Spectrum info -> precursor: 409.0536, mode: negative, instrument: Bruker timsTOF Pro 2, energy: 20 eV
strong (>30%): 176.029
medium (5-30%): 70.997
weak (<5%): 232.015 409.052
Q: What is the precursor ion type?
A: [M-H]-
Q: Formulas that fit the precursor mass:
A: C20H15ClN4O2S (+1.1 ppm), C26H10N4S (-4.2 ppm), C12H14Cl2F2N8O2 (+5.8 ppm), C17H25Cl2O3PS (-7.4 ppm); 262 CHNOPSFCl formulas within 10 ppm
Q: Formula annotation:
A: C20H15ClN4O2S
Q: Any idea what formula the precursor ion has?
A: C20H14ClN4O2S-
Q: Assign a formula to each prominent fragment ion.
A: 176.029 C8H6N3S-
Q: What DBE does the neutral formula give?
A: 15
Q: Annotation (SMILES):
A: Cc1nc(-c2ncccn2)sc1C(=O)NCc1ccc(-c2ccc(Cl)cc2)o1
Q: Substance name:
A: N-{[5-(4-chlorophenyl)furan-2-yl]methyl}-4-methyl-2-(pyrimidin-2-yl)-1,3-thiazole-5-carboxamide
